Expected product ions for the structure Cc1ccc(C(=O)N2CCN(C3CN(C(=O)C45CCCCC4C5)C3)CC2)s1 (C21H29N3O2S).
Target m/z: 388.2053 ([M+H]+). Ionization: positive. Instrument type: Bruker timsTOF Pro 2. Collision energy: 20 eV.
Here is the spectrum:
mz:95.0856 int:13
mz:123.0809 int:50
mz:125.0060 int:25
mz:125.1078 int:60
mz:211.0904 int:5
mz:246.1966 int:15
mz:249.1062 int:51
mz:251.1044 int:3
mz:267.1162 int:3
mz:290.1851 int:3
mz:388.2059 int:100
